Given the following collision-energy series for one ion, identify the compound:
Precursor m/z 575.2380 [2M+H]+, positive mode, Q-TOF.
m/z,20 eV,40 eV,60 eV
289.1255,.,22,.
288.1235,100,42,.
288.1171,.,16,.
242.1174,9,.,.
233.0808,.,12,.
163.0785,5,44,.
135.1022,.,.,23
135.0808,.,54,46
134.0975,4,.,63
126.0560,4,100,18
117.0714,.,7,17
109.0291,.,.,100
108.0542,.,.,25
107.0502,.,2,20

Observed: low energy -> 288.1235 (C16H18NO4+) base peak; high energy -> 109.0291 (C6H5O2+) base peak.
Fragment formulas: 288.1235 C16H18NO4+, 163.0785 C10H11O2+, 135.0808 C9H11O+, 134.0975 C9H12N+, 126.0560 C6H8NO2+, 117.0714 C9H9+, 109.0291 C6H5O2+, 107.0502 C7H7O+
Q: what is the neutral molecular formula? C16H17NO4
SMILES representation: CCC(NC(=O)c1coc(C)c1)(C(=O)O)c1ccccc1
